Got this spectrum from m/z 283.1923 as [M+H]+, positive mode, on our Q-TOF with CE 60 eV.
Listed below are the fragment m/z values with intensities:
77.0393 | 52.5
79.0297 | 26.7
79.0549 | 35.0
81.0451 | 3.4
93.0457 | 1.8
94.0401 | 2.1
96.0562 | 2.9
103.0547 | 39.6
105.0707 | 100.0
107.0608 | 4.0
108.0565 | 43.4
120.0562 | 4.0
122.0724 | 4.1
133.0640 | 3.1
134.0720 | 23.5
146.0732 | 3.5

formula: C17H22N4
smiles: Cc1ccccc1CNC1CCN(c2ncccn2)CC1
name: N-[(2-methylphenyl)methyl]-1-(pyrimidin-2-yl)piperidin-4-amine
